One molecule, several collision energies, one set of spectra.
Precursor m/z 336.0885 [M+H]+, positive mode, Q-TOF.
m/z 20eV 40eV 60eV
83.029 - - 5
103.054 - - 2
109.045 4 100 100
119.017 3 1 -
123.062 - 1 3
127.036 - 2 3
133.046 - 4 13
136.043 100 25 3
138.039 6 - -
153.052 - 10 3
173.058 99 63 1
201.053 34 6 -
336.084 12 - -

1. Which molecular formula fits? C14H16F3NO3S
2. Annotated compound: N-(1,1-dioxo-1lambda6-thiolan-3-yl)-4,4,4-trifluoro-3-phenylbutanamide
3. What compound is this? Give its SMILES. O=C(CC(c1ccccc1)C(F)(F)F)NC1CCS(=O)(=O)C1
